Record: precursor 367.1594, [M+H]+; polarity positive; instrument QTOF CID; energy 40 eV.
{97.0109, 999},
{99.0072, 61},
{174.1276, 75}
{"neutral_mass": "366.1514", "candidate_formulas": "C20H22N4OS (+1.9 ppm), C15H22F4N4S (+5.4 ppm), C17H23ClF4N2 (+9.7 ppm); 82 CHNOPSFCl formulas within 10 ppm", "formula": "C20H22N4OS", "smiles": "CC(C)c1cccc2c1CCN(C(=O)c1cn(Cc3cccs3)nn1)C2", "name": "5-(propan-2-yl)-2-{1-[(thiophen-2-yl)methyl]-1H-1,2,3-triazole-4-carbonyl}-1,2,3,4-tetrahydroisoquinoline"}
